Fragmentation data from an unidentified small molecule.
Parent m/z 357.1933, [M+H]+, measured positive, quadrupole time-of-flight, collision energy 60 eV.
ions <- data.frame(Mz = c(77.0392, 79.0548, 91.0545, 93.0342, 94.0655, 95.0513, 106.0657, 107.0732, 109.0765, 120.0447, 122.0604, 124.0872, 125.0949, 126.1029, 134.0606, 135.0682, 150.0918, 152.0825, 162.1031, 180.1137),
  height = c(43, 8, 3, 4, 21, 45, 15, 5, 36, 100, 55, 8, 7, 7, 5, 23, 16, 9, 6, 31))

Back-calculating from [M+H]+, 357.1933 - 1.0073 yields a neutral mass of 356.1860 Da.
49 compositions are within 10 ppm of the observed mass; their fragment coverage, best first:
C16H25FN4O4 +0.1 ppm, 100%
C17H29N2O4P -1.3 ppm, 100%
C12H24N10OS +1.4 ppm, 100%
C19H24N4O3 +3.3 ppm, 100%
Rather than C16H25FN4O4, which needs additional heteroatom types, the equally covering C19H24N4O3 is selected (+3.3 ppm, RDBE 10).
Identify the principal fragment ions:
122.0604 C7H8NO+, loss of C12H17N3O2
120.0447 C7H6NO+, loss of C12H19N3O2
109.0765 C6H9N2+, loss of C13H16N2O3
95.0513 C6H7O+, loss of C13H18N4O2
77.0392 C6H5+, loss of C13H20N4O3; phenyl
Fragment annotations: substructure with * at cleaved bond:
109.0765 *c1c(C)nn(C)c1C
95.0513 *Oc1ccccc1*
77.0392 *c1ccccc1*
The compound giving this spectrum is 1-(2-ethoxyphenyl)-5-oxo-N-(1,3,5-trimethyl-1H-pyrazol-4-yl)pyrrolidine-3-carboxamide, C19H24N4O3, SMILES CCOc1ccccc1N1CC(C(=O)Nc2c(C)nn(C)c2C)CC1=O.
